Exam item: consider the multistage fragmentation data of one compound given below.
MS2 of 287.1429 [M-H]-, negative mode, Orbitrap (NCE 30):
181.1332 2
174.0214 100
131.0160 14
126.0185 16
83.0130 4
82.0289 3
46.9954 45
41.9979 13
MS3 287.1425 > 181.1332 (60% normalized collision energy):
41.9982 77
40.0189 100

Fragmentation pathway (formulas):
C13H23N2O3S- -(C3H6O2S)-> C10H17N2O-
1. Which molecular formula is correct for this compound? C13H24N2O3S
2. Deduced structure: CSCCC(NC(=O)N1CC(C)CC(C)C1)C(=O)O
